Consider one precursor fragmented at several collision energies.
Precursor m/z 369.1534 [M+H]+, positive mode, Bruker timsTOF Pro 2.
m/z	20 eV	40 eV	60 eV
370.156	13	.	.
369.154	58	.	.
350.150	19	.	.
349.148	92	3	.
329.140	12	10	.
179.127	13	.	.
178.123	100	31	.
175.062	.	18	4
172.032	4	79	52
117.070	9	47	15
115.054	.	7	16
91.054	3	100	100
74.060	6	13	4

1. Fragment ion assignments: 349.148 C17H19F2N4O2+; 329.140 C17H18FN4O2+; 117.070 C9H9+; 115.054 C9H7+; 91.054 C7H7+; 74.060 C3H8NO+
2. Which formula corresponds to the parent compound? C17H19F3N4O2
3. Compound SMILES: Cn1cc(NC(=O)N2CCOC(Cc3ccccc3)C2)c(C(F)(F)F)n1
